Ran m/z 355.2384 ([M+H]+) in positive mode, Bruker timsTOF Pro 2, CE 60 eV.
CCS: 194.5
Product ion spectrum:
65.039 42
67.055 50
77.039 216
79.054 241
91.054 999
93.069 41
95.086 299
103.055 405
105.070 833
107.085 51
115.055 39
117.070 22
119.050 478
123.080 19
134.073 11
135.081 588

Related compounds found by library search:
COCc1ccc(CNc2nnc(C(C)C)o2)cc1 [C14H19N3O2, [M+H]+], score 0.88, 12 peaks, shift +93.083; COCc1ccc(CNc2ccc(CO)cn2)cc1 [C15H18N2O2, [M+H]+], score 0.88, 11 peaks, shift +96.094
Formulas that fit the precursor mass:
C22H30N2O2 (+1.1 ppm), C14H35ClN6S (-6.0 ppm), C17H36FO4P (-6.8 ppm), C15H35FN4S2 (+6.8 ppm), C19H34N2O2S (-8.4 ppm); 30 CHNOPSFCl formulas within 10 ppm
Chemical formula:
C22H30N2O2
Give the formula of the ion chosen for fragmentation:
C22H31N2O2+
Compound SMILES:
COCc1ccc(CN2CC3CC2C3NC(=O)C23CCC(CC2)C3)cc1
